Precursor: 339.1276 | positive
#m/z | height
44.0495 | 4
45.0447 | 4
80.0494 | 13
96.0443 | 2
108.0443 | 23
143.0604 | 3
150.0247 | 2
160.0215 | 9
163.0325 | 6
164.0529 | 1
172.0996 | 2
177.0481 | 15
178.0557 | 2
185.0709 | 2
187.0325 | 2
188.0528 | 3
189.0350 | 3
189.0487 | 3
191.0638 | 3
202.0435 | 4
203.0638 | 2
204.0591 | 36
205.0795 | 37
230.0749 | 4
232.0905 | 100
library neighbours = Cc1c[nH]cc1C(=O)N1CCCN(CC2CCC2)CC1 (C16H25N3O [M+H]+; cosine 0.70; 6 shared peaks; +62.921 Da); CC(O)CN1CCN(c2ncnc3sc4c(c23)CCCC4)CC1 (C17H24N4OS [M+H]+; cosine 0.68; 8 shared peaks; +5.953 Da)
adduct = [M+H]+
neutral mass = 338.1201
candidate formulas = C19H24Cl2O (-0.3 ppm), C18H18N4OS (+0.6 ppm), C10H19F5N4OS (+1.0 ppm), C16H20FN2O3P (+2.3 ppm), C15H16F2N4O3 (+3.8 ppm); 36 CHNOPSFCl formulas within 5 ppm
formula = C18H18N4OS
precursor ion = C18H19N4OS+
fragments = 232.0905 C12H14N3S+, 204.0591 C10H10N3S+, 108.0443 C6H6NO+
smiles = c1cnc2c(c1)CN(c1ncnc3sc4c(c13)CCCC4)CCO2
instrument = Orbitrap ID-X
collision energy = 60% (normalized)
